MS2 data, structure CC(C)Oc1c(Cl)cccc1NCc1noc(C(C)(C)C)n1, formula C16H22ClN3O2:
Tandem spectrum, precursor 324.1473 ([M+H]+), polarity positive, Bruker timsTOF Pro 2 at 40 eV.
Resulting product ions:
ABUNDANT (30-100%): [156.022]
LESS ABUNDANT (5-30%): [93.034,129.011,162.067]
LOW ABUNDANCE (0-5%): [94.042,180.033,198.069]
Collision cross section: 180.4
